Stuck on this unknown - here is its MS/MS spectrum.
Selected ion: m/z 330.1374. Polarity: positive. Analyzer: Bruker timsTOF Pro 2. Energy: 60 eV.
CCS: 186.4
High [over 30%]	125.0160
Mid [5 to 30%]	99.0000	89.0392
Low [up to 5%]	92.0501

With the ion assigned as [M+H]+, the free molecule has mass 330.1374 - 1.0073 = 329.1301.
Formula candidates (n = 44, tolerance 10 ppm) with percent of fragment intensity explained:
C13H17F2N5O3 +0.5 ppm, 100%
C15H23NO5S +1.3 ppm, 100%
C18H20ClN3O +1.9 ppm, 100%
C17H20N3O2P +2.5 ppm, 100%
C16H19N5OS -2.8 ppm, 100%
Fragment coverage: C18H20ClN3O equals C13H17F2N5O3. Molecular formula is C18H20ClN3O (+1.9 ppm, RDBE 10).
Observed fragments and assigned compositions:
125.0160 C7H6Cl+, loss of C11H15N3O; chlorobenzyl
89.0392 C7H5+, loss of C11H16ClN3O
Each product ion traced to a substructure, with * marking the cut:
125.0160 *Cc1ccc(Cl)cc1
89.0392 *Cc1ccc(*)cc1
Structure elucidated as Cc1cnccc1C(=O)N1CCN(Cc2ccc(Cl)cc2)CC1; its formula is C18H20ClN3O.
